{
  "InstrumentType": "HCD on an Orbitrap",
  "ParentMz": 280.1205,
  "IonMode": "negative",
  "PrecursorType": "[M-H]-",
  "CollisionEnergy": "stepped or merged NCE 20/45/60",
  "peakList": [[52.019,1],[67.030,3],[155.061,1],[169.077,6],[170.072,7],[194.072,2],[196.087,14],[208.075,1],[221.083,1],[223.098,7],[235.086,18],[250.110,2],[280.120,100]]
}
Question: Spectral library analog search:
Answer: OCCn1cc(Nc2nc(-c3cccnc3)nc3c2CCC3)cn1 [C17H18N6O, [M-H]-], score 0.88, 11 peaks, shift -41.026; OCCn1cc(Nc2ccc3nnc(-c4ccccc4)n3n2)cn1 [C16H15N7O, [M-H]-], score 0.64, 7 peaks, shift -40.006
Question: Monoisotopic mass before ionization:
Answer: 281.1277
Question: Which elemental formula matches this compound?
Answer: C15H15N5O
Question: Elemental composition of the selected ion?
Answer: C15H14N5O-
Question: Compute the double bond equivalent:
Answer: 11
Question: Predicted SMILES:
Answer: OCCn1cc(Nc2ccnc(-c3ccccc3)n2)cn1
